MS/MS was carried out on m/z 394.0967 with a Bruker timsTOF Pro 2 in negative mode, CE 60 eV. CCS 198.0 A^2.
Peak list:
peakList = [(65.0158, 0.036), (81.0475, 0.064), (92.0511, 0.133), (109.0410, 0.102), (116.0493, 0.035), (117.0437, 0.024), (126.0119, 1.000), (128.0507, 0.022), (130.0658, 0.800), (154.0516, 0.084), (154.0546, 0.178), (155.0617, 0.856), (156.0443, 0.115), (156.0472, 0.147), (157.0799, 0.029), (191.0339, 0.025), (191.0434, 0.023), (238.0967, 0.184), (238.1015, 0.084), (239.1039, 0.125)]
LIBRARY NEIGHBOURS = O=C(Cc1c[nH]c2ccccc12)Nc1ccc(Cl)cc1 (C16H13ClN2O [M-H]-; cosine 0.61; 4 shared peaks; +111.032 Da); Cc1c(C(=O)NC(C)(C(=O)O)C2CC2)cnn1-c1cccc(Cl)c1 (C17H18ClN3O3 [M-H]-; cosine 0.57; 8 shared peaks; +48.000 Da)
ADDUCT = [M-H]-
FORMULA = C21H18ClN3O3
FRAGMENTS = 156.0472 C10H6NO-; 155.0617 C10H7N2-; 130.0658 C9H8N-
RDBE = 14
GROUPS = carboxylic acid; amide; benzene ring; pyrazole; aryl chloride
SMILES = Cc1cc(C(=O)N2Cc3ccccc3CC2C(=O)O)nn1-c1ccccc1Cl
